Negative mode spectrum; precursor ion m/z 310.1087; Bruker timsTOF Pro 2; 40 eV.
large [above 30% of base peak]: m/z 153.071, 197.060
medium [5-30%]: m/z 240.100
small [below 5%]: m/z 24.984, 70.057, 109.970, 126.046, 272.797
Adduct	[M-H]-
Precursor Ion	C18H16NO4-
Fragments	240.100 C15H14NO2-; 153.071 C12H9-
Formula	C18H17NO4
Groups	carboxylic acid, amide, benzene ring, morpholine
Smiles	O=C(O)C1CN(C(=O)c2ccc(-c3ccccc3)cc2)CCO1
